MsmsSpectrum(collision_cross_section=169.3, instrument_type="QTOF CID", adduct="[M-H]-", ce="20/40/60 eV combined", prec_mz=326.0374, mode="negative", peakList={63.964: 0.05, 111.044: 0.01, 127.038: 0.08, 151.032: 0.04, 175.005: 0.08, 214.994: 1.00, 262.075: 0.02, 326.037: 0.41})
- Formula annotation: C13H14ClN3O3S
- Functional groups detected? phenol; benzene ring; aryl chloride
- SMILES: CCn1c(O)nnc1S(=O)(=O)C1CCc2c(Cl)cccc21
- Any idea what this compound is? 5-[(4-chloro-2,3-dihydro-1H-inden-1-yl)sulfonyl]-4-ethyl-4H-1,2,4-triazol-3-ol
